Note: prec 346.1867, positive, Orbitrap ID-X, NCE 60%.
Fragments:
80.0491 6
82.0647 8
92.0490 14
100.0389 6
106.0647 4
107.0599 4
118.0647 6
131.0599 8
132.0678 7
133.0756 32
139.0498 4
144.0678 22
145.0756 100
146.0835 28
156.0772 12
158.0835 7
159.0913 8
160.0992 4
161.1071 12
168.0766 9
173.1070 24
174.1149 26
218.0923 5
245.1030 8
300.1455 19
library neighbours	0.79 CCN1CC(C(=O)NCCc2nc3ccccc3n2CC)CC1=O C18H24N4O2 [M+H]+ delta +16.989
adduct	[M+H]+
formula	C17H23N5O3
fragments	146.0835 C9H10N2+, 145.0756 C9H9N2+, 133.0756 C8H9N2+
smiles	COc1cc(OC)nc(NCc2ccnc(N3CCCC(O)C3)c2)n1
